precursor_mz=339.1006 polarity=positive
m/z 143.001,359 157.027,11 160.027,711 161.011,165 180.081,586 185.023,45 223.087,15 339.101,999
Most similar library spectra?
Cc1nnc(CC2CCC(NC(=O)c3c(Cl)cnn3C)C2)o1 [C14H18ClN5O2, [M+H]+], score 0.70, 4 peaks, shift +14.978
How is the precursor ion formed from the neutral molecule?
[M+H]+
Mass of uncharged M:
338.0934
Neutral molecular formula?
C18H15ClN4O
Parent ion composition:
C18H16ClN4O+
Which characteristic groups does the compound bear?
amide; benzene ring; pyrazole; aryl chloride
What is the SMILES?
Cn1cc(Cl)c(C(=O)NN=Cc2ccc3c4c(cccc24)CC3)n1
MS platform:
Orbitrap ID-X
Collision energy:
20% (normalized)
